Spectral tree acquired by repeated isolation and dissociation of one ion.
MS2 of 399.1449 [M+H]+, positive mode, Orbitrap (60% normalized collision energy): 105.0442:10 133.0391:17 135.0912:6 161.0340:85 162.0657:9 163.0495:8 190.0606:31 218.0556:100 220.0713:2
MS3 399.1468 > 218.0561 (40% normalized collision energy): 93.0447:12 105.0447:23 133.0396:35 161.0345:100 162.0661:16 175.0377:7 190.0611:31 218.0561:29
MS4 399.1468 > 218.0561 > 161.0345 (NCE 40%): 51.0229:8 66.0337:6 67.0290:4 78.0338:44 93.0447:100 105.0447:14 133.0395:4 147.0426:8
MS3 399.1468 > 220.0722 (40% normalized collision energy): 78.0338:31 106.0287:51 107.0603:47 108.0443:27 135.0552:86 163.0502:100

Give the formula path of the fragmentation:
C20H20FN4O4+ -(C10H12FNO)-> C10H8N3O3+ -(C2H3NO)-> C8H5N2O2+
C20H20FN4O4+ -(C10H10FNO)-> C10H10N3O3+
Question: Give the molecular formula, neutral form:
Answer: C20H19FN4O4
Question: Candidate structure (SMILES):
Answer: Cn1c(=O)c2cc(C(=O)N3CCOC(c4ccccc4F)C3)cnc2n(C)c1=O
